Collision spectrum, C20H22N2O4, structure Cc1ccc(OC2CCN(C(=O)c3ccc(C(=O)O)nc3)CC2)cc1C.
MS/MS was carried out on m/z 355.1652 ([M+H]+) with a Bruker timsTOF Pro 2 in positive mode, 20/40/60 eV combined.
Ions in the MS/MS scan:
MZ	rel. int.
355.1663	100.0
337.1561	26.7
309.1604	23.6
256.0976	4.9
233.0930	22.6
232.1340	19.5
226.0873	37.4
204.1029	13.4
198.0922	10.1
189.1032	33.1
187.1124	8.7
187.0863	5.3
161.0957	10.7
150.0197	6.0
135.0814	17.5
121.0655	4.1
110.0608	5.5
106.0297	16.5
105.0714	14.2
78.0349	4.3
CCS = 196.8
